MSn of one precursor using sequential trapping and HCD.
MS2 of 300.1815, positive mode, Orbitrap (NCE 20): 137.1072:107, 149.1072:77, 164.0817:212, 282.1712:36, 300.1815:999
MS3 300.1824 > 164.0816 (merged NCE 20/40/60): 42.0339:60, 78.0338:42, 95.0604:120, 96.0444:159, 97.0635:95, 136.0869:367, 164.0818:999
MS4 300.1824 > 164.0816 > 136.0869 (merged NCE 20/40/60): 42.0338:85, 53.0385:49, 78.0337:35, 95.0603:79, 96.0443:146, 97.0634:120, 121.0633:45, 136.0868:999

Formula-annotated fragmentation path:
C16H22N5O+ -(C8H12N2)-> C8H10N3O+ -(CO)-> C7H10N3+
Adduct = [M+H]+
Formula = C16H21N5O
Smiles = Cc1nc2n(n1)CC(C(=O)Nc1ccccc1N(C)C)CC2
